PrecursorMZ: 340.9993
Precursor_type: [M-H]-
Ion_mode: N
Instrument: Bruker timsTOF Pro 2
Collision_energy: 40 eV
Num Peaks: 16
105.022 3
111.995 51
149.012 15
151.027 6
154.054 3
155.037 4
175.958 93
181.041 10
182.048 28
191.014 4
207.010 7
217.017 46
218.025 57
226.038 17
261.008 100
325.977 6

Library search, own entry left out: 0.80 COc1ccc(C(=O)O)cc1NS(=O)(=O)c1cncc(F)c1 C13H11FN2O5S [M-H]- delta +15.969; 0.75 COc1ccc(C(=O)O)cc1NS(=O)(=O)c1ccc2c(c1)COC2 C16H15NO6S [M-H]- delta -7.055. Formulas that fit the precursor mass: C14H4ClFN6O2 (-0.7 ppm), C11H13ClF2N2O2S2 (-2.7 ppm), C13H11ClN2O5S (-3.3 ppm), C9H10Cl2F2N6S (+9.6 ppm); 138 CHNOPSFCl formulas within 10 ppm. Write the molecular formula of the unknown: C13H11ClN2O5S. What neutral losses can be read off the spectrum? CH3 (a methyl radical) to 325.977. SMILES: COc1ccc(C(=O)O)cc1NS(=O)(=O)c1cncc(Cl)c1. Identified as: 3-(5-chloropyridine-3-sulfonamido)-4-methoxybenzoic acid.
